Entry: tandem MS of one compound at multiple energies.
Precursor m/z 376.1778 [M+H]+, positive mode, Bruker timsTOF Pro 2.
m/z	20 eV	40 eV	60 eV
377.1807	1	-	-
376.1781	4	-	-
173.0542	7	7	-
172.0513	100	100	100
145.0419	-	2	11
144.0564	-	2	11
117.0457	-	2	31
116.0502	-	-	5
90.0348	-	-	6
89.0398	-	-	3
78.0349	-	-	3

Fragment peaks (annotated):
172.0513 C9H6N3O+, 145.0419 C8H5N2O+, 144.0564 C8H6N3+, 117.0457 C7H5N2+
Composition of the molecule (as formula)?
C21H21N5O2
Deduced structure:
CN(C(=O)c1cccnc1-n1cccn1)C1CCN(Cc2ccccc2)C1=O
